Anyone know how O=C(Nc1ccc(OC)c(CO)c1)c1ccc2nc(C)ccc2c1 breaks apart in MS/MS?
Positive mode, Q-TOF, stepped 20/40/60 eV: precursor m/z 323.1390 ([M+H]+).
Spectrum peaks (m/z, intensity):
s [above 30% of base peak]: 142.066 [C10H8N+] 143.073 [C10H9N+] 170.061 [C11H8NO+] 305.129 [C19H17N2O2+] 323.139 [C19H19N2O3+] | m [5-30%]: 115.055
CCS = 182.8
